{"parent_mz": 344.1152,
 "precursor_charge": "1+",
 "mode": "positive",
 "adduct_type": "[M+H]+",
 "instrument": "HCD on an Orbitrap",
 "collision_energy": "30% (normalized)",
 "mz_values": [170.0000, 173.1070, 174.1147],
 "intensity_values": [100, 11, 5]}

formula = C18H18ClN3O2
rdbe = 11
smiles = COc1ncc(C(=O)N2CCN(C3CC3)c3ccccc32)cc1Cl
